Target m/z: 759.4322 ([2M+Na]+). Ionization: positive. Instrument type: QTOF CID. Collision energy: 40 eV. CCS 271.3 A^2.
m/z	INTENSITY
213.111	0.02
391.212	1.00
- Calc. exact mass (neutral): 368.2212
- Identify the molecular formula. C21H28N4O2
- Inferred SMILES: Cc1cc(C)c(OCC(=O)N2CCCC(c3n[nH]c(C4CC4)n3)C2)c(C)c1
